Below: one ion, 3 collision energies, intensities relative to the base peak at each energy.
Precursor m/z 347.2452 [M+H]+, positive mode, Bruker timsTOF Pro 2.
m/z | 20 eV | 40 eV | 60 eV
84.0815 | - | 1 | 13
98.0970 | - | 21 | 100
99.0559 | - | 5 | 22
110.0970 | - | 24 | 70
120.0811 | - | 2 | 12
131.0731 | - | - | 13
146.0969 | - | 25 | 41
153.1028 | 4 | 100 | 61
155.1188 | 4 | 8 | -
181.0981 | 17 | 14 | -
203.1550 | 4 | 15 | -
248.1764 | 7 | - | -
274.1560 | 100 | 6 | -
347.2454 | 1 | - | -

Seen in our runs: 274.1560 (C15H20N3O2+) tops the low-energy scan, 98.0970 (C6H12N+) tops the high-energy scan.
1. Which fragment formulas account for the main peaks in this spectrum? 274.1560 C15H20N3O2+; 203.1550 C13H19N2+; 181.0981 C9H13N2O2+; 153.1028 C8H13N2O+; 146.0969 C10H12N+; 131.0731 C9H9N+; 120.0811 C8H10N+; 110.0970 C7H12N+
2. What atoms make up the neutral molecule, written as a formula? C19H30N4O2
3. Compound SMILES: CC(C(=O)NC(=O)NC(C)(C)C)N1CCC(Nc2ccccc2)CC1
